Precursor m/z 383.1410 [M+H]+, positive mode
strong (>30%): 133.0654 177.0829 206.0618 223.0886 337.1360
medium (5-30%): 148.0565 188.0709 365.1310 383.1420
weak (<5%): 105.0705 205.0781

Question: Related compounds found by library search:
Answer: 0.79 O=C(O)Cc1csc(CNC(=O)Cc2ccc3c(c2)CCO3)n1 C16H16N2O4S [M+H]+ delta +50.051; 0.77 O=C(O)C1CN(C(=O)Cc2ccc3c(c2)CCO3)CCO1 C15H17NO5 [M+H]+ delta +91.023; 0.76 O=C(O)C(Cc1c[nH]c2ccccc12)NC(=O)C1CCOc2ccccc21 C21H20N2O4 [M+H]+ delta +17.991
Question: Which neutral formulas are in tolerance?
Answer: C21H19FN2O4 (+2.2 ppm), C14H28ClN4O2PS (-5.7 ppm), C19H27O4PS (-8.0 ppm), C14H26ClF3O6 (-8.6 ppm), C9H16F6N8O2 (+9.6 ppm); 131 CHNOPSFCl formulas within 10 ppm
Question: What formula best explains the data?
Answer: C21H19FN2O4
Question: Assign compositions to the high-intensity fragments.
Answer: 365.1310 C21H18FN2O3+; 337.1360 C20H18FN2O2+; 223.0886 C11H12FN2O2+; 206.0618 C11H9FNO2+; 205.0781 C11H10FN2O+; 188.0709 C11H10NO2+; 177.0829 C10H10FN2+; 148.0565 C9H7FN+
Question: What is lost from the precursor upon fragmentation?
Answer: H2O (water) to 365.1310; CH2O2 (formic acid (or H2O + CO)) to 337.1360
Question: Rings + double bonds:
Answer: 13
Question: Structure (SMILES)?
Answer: Fc1ccc2c(CC(NC(=O)C3CCOc4ccccc43)C(=O)O)c[nH]c2c1
Question: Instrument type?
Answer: Bruker timsTOF Pro 2
Question: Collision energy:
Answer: 20 eV
Question: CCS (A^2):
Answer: 182.9
